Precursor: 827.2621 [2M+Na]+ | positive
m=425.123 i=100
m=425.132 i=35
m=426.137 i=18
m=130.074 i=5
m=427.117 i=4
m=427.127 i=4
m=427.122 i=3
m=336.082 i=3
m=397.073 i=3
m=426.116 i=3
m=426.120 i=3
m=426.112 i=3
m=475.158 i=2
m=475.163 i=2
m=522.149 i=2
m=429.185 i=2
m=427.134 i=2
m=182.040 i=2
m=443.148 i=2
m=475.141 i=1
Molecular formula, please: C19H22N4O4S. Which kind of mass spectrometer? Bruker timsTOF Pro 2. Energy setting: 60 eV. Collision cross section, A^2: 271.6.
